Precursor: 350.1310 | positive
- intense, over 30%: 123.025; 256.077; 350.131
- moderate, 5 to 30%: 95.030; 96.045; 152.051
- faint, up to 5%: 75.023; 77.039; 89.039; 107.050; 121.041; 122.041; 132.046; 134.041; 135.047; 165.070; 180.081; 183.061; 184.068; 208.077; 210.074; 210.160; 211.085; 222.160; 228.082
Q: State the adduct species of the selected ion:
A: [M+H]+
Q: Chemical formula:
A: C20H16FN3O2
Q: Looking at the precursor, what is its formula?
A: C20H17FN3O2+
Q: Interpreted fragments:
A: 256.077 C15H11FNO2+; 123.025 C7H4FO+; 95.030 C6H4F+
Q: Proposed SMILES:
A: O=C(Nc1ccncc1)c1cccc(CNC(=O)c2ccccc2F)c1
Q: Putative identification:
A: 2-fluoro-N-({3-[(pyridin-4-yl)carbamoyl]phenyl}methyl)benzamide
Q: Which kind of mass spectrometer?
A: Bruker timsTOF Pro 2
Q: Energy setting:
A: stepped 20/40/60 eV
Q: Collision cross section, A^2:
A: 186.7
